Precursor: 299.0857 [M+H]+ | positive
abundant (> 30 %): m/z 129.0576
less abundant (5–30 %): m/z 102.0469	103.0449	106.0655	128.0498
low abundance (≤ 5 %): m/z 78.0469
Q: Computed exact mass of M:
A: 298.0776
Q: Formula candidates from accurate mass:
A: C11H17F2O5P (+0.9 ppm), C16H14N2O2S (+2.8 ppm), C8H15F5N2O2S (+3.3 ppm), C10H16F2N2O4S (-4.9 ppm), C11H20FO4PS (-6.6 ppm); 50 CHNOPSFCl formulas within 10 ppm
Q: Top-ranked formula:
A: C16H14N2O2S
Q: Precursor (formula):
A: C16H15N2O2S+
Q: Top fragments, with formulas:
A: 129.0576 C9H7N+, 128.0498 C9H6N+, 106.0655 C7H8N+, 78.0469 C6H6+
Q: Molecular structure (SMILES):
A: Cc1ccccc1NS(=O)(=O)c1ccc2ncccc2c1
Q: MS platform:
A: Bruker timsTOF Pro 2
Q: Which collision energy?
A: 60 eV
Q: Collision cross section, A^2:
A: 170.7
